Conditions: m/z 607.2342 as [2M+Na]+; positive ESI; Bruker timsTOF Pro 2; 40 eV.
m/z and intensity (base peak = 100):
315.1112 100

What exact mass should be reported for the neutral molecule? 292.1223
Formula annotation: C15H17FN2O3
